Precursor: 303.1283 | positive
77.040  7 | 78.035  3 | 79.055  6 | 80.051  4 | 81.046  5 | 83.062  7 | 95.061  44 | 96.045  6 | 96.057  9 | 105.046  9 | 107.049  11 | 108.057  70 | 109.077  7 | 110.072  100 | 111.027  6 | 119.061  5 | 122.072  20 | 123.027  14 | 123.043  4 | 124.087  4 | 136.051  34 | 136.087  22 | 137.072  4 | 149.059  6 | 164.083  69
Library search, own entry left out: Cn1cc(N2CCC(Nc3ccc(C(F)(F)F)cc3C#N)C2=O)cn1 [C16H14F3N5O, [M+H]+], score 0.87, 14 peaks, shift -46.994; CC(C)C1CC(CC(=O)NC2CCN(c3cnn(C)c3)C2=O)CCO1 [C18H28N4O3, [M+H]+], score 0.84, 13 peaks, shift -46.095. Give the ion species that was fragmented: [M+H]+. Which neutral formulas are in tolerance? C9H17F3N4O4 (+2.8 ppm), C15H18N4OS (+3.0 ppm), C13H20FN2O3P (+4.9 ppm), C10H18F4N4S (+7.3 ppm), C9H18ClF3N6 (-7.7 ppm); 39 CHNOPSFCl formulas within 10 ppm. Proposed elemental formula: C15H18N4OS. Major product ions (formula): 164.083 C8H10N3O+; 136.087 C7H10N3+; 136.051 C6H6N3O+; 123.027 C7H7S+; 122.072 C6H8N3+; 110.072 C5H8N3+; 108.057 C5H6N3+; 95.061 C5H7N2+. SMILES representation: Cn1cc(N2CCC(N3CCc4sccc4C3)C2=O)cn1. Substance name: 1-(1-methyl-1H-pyrazol-4-yl)-3-{4H,5H,6H,7H-thieno[3,2-c]pyridin-5-yl}pyrrolidin-2-one. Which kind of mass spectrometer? Bruker timsTOF Pro 2. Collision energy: 60 eV. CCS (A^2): 173.0.
